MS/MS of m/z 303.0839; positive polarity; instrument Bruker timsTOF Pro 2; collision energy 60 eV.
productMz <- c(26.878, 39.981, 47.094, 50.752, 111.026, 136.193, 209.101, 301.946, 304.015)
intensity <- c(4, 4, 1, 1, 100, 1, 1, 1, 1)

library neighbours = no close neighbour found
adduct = [M+H]+
candidate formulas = C20H14OS (+0.3 ppm), C12H18N2O3S2 (+2.4 ppm), C7H10F4N6O3 (+5.2 ppm), C12H12F6O2 (+8.2 ppm), C10H9F3N6O2 (+9.0 ppm); 57 CHNOPSFCl formulas within 10 ppm
formula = C12H18N2O3S2
fragments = 111.026 C6H7S+
smiles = N1(C(=O)NCCc2cccs2)CCS(=O)(=O)CC1C
